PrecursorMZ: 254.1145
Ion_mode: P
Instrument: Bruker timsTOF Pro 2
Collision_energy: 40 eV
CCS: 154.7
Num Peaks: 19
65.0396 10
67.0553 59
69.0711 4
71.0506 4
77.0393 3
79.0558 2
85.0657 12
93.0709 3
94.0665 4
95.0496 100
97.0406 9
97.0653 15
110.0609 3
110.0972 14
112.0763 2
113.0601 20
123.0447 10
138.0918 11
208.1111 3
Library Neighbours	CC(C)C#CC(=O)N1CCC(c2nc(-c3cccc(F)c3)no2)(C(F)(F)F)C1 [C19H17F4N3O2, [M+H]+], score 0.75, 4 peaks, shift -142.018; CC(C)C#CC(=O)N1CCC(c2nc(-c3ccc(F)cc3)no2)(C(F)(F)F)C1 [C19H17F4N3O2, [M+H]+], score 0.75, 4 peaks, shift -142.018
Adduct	[M+H]+
Candidate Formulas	C11H21ClFNS (+2.0 ppm), C11H15N3O4 (+3.8 ppm), C11H15F4NO (-6.9 ppm), C11H16ClN5 (-8.7 ppm); 15 CHNOPSFCl formulas within 10 ppm
Formula	C11H15N3O4
Fragments	113.0601 C6H9O2+, 110.0972 C7H12N+, 97.0653 C6H9O+, 95.0496 C6H7O+, 67.0553 C5H7+
Smiles	CC(NC(=O)C1(C(=O)O)CC1(C)C)c1ncon1
